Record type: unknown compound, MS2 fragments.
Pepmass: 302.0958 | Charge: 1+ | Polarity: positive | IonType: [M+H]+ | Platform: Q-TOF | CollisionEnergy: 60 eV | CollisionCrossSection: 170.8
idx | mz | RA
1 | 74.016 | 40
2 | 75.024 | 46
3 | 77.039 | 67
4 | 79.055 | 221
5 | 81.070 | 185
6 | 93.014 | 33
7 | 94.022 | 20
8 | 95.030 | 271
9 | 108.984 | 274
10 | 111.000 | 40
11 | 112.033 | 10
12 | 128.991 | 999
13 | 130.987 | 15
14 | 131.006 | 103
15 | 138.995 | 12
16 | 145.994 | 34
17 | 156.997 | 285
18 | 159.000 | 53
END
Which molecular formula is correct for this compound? C14H17ClFNO3. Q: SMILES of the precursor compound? CC(CO)(NC(=O)COc1ccc(Cl)c(F)c1)C1CC1.
